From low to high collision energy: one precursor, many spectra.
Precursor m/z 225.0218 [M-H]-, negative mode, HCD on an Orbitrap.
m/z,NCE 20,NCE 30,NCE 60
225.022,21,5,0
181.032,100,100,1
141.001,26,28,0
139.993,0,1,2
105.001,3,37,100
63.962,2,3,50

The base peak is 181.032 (C9H9O2S-) when the collision energy is low and 105.001 (C3H5O2S-) when it is high.
1. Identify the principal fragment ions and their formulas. 181.032 C9H9O2S-, 141.001 C6H5O2S-, 105.001 C3H5O2S-, 63.962 O2S-
2. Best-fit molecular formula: C10H10O4S
3. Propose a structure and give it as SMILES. O=C(O)c1ccc(S(=O)(=O)C2CC2)cc1
4. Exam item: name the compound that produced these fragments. 4-(Cyclopropylsulfonyl)benzoic acid
